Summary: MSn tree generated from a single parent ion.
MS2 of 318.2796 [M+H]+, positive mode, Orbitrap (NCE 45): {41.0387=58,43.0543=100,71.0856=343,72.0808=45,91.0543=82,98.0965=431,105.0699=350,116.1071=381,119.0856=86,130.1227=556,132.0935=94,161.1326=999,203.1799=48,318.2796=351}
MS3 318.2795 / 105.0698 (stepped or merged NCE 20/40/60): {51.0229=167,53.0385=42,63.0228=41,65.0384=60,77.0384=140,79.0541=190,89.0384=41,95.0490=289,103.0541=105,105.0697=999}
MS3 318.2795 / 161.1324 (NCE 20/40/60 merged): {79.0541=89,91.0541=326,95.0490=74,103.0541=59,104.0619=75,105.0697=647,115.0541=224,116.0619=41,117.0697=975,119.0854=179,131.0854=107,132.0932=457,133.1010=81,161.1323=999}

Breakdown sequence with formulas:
C21H36NO+, minus C9H19NO gives C12H17+
formula	C21H35NO
smiles	CCC(C)(C)c1ccc(CC(C)CN2CC(C)OC(C)C2)cc1
name	Amorolfine
